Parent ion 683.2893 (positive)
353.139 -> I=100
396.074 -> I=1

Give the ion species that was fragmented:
[2M+Na]+
What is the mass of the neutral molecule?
330.1492
Molecular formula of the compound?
C17H19FN4O2
Fragment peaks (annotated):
353.139 C17H19FN4NaO2+
Instrument:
Bruker timsTOF Pro 2
Which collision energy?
40 eV
CCS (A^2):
264.8
